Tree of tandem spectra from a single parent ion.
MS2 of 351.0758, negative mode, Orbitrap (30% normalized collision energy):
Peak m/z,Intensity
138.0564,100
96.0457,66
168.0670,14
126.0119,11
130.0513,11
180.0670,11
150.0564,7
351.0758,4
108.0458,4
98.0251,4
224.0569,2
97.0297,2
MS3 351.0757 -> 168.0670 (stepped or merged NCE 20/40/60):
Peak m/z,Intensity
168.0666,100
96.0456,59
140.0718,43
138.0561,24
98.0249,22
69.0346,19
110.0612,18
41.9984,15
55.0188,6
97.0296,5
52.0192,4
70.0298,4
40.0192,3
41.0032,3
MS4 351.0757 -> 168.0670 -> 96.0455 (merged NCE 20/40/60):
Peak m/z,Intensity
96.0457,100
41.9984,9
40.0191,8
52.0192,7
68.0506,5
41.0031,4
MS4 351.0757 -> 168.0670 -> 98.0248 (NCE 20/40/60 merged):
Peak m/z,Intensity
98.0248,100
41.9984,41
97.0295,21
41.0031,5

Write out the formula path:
C16H16ClN2O5- -(C8H6ClNO2)-> C8H10NO3- -(C3H4O2)-> C5H6NO-
C16H16ClN2O5- -(C8H6ClNO2)-> C8H10NO3- -(C4H6O)-> C4H4NO2-
Q: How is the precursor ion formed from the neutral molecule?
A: [M-H]-
Q: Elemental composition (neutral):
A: C16H17ClN2O5
Q: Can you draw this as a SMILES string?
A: C1OCCC1(NC(=O)C1CC(=O)N(c2ccccc2Cl)C1)C(=O)O
